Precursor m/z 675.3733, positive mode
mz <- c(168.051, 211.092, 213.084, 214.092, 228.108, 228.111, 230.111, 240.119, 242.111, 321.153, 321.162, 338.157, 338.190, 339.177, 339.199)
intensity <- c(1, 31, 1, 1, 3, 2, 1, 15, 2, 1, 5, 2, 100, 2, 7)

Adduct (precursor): [2M+H]+
Chemical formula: C17H27N3O2S
Annotate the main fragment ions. 338.190 C17H28N3O2S+, 321.162 C17H25N2O2S+
What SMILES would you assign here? CC(C)(C)c1ncc(C(=O)N2CCNCCC23CCOCC3)s1
Instrument: Bruker timsTOF Pro 2
Which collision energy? 20/40/60 eV combined
Collision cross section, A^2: 264.3
